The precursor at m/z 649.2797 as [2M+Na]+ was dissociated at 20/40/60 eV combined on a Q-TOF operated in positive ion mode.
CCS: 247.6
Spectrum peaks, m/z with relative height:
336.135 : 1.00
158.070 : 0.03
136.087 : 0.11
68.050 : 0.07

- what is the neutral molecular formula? C15H16FN7
- Main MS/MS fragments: 336.135 C15H16FN7Na+; 158.070 C7H9N3Na+; 136.087 C7H10N3+; 68.050 C4H6N+
- Report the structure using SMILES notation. Cc1ccc(F)c(-n2nnnc2CN2CC(n3cccn3)C2)c1
